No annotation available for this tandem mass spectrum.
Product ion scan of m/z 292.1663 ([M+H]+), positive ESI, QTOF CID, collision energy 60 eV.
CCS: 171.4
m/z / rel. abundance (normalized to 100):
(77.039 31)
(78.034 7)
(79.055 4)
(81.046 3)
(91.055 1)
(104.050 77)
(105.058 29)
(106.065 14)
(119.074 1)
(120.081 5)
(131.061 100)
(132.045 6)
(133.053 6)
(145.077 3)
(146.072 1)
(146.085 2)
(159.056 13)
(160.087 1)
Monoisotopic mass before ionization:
291.1583
Formula, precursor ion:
C15H22N3O3+
Which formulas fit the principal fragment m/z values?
131.061 C8H7N2+; 105.058 C7H7N+; 104.050 C7H6N+
Formula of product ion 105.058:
C7H7N+
Neutral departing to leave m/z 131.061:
C7H15NO3
Elemental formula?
C15H21N3O3
Rings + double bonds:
7
Substructures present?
amide, alcohol, pyridine, imidazole
Candidate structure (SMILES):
Cc1c(C(=O)N(C)CC(C)(CO)CO)ccc2cncn12
